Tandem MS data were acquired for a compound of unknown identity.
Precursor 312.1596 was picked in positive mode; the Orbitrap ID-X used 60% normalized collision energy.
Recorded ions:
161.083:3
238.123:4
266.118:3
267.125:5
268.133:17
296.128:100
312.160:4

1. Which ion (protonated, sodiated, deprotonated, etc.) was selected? [M+H]+
2. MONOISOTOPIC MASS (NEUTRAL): 311.1521
3. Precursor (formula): C19H22NO3+
4. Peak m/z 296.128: C18H18NO3+
5. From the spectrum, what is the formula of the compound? C19H21NO3
6. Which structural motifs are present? methoxy; benzene ring
7. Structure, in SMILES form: COc1ccc2c(c1)CCN=C2Cc1ccc(OC)c(OC)c1
8. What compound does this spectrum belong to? 1-(3,4-dimethoxybenzyl)-6-methoxy-3,4-dihydroisoquinoline
